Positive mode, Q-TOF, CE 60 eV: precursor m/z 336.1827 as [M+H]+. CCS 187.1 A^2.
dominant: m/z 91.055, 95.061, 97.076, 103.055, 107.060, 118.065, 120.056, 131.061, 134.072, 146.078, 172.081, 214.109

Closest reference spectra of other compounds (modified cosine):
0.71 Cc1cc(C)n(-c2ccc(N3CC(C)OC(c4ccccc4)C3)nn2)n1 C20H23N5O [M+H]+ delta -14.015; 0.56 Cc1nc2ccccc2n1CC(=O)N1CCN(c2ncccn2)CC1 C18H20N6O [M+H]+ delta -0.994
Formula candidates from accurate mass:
C19H21N5O (+2.4 ppm), C17H26N3O2P (-2.5 ppm), C18H26ClN3O (-3.0 ppm); 26 CHNOPSFCl formulas within 10 ppm
Write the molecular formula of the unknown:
C19H21N5O
Motif-indicating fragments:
91.055 = benzyl/tropylium
What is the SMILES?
Cc1cc(C)n(-c2ccc(N3CCOC(c4ccccc4)C3)nn2)n1
